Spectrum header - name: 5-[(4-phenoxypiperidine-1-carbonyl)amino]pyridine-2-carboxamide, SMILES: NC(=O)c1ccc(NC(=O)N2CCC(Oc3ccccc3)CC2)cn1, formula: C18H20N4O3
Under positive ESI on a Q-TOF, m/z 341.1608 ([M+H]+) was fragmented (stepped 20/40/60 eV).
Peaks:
     Peak m/z rel. int. [%]           Ion
-----------------------------------------
      84.0813            29       C5H10N+
     119.0243            59      C6H3N2O+
     147.0193            39     C7H3N2O2+
     148.0509            35      C7H6N3O+
     164.0458            44     C7H6N3O2+
     204.1023            27    C12H14NO2+
     324.1348           100   C18H18N3O3+
     341.1613            41   C18H21N4O3+
